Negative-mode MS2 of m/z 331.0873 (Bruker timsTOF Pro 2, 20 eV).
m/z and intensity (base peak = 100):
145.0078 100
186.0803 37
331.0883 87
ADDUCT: [M-H]-
CANDIDATE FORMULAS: C15H16N4O3S (+0.8 ppm), C9H22Cl2N6OS (-2.1 ppm), C21H17O2P (-6.1 ppm), C14H18ClF5O (-6.2 ppm); 78 CHNOPSFCl formulas within 10 ppm
FORMULA: C15H16N4O3S
SMILES: CCc1cc(=O)c2cc(NS(=O)(=O)c3cn(C)cn3)ccc2[nH]1
NAME: N-(2-ethyl-4-oxo-1,4-dihydroquinolin-6-yl)-1-methyl-1H-imidazole-4-sulfonamide
